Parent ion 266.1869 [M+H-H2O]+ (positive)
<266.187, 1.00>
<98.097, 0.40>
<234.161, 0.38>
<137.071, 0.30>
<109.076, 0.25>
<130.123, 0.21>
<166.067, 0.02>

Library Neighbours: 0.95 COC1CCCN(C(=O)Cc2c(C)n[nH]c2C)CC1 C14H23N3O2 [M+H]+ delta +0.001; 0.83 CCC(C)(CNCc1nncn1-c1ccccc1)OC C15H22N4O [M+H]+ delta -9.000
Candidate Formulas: C14H25N3O3 (+2.1 ppm), C12H22FN7 (-6.7 ppm), C14H25F4N (-7.5 ppm), C14H28ClF2N (+8.3 ppm); 8 CHNOPSFCl formulas within 10 ppm
Formula: C14H25N3O3
Rdbe: 4
Groups: amide, tertiary amine, piperidine
Smiles: CNC(=O)C1CCCCN1CC(=O)NCC1CCOC1
Instrument: Bruker timsTOF Pro 2
Collision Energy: 20 eV
Ccs: 166.2
